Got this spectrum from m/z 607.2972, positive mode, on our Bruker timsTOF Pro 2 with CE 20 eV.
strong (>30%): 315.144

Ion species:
[2M+Na]+
Which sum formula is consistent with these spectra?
C14H20N4O3
Assign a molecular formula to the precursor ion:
C28H40N8NaO6+
